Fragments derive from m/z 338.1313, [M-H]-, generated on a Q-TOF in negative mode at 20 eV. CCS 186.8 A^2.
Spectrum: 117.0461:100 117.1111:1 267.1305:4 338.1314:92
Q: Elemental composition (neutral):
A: C19H18FN3O2
Q: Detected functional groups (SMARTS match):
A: amide, nitrile, benzene ring, aryl fluoride
Q: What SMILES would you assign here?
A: CC(C)(CNC(=O)C(=O)Nc1ccc(C#N)cc1)c1ccc(F)cc1
